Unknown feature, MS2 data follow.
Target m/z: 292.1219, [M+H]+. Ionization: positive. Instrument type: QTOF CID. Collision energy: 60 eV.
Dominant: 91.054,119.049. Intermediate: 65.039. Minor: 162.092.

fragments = 119.049 C8H7O+, 91.054 C7H7+
formula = C15H18ClN3O
name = N-[2-(4-chloro-3,5-dimethyl-1H-pyrazol-1-yl)ethyl]-4-methylbenzamide
smiles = Cc1ccc(C(=O)NCCn2nc(C)c(Cl)c2C)cc1
